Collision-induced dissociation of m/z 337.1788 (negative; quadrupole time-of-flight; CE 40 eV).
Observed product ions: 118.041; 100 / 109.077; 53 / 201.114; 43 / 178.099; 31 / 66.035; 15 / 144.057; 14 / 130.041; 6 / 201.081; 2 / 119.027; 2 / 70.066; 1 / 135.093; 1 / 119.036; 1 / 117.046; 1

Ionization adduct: [M-H]-. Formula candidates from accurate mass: C15H31FN2OS2 (-0.3 ppm), C18H22N6O (+1.7 ppm), C10H26N8O3S (+3.6 ppm); 36 CHNOPSFCl formulas within 10 ppm. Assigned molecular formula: C18H22N6O. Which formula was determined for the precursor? C18H21N6O-. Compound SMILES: CCCc1cc(C(=O)N2CCCN(c3ncccc3C#N)CC2)[nH]n1.
